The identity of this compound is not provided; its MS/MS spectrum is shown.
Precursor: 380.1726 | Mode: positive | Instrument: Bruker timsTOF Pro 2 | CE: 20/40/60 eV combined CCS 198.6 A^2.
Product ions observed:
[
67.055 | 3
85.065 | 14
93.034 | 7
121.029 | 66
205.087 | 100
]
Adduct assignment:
[M+H]+
Which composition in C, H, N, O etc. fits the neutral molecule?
C20H21N5O3
State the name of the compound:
N-[1-(6-methylpyridazin-3-yl)-1H-pyrazol-5-yl]-4-[(oxolan-2-yl)methoxy]benzamide
Putative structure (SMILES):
Cc1ccc(-n2nccc2NC(=O)c2ccc(OCC3CCCO3)cc2)nn1
